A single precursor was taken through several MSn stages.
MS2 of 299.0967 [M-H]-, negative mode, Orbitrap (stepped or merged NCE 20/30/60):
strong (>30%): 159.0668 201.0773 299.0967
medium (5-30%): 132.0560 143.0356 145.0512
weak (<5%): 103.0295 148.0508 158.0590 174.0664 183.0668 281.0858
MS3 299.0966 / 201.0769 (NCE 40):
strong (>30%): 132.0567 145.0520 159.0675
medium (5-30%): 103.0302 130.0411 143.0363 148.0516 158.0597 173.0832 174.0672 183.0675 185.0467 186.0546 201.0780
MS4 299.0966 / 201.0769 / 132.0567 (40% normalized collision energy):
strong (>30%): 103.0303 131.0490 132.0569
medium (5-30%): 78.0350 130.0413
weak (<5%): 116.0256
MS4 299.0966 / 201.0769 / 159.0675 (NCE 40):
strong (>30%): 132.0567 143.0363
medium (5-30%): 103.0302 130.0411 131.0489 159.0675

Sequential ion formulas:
C15H15N4OS-, minus C5H6S gives C10H9N4O-, minus C3H3NO gives C7H6N3-
C15H15N4OS-, minus C5H6S gives C10H9N4O-, minus C2H2O gives C8H7N4-
- Formula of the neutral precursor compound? C15H16N4OS
- Annotation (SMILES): CC(O)(CNc1ncnc2cnccc12)Cc1ccsc1
